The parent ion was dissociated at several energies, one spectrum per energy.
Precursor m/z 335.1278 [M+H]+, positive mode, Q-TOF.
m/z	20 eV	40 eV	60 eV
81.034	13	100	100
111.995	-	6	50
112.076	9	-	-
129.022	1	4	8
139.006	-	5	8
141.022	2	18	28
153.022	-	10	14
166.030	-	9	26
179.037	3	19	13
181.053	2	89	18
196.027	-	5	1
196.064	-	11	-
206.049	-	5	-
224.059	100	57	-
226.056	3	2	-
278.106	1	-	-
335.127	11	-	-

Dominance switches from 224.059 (C10H11ClN3O+) to 81.034 (C5H5O+) across the collision energy range.
{"formula": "C16H19ClN4O2", "smiles": "CN(Cc1ccco1)C(=O)NC1CCN(c2ncccc2Cl)C1", "name": "1-[1-(3-chloropyridin-2-yl)pyrrolidin-3-yl]-3-[(furan-2-yl)methyl]-3-methylurea"}
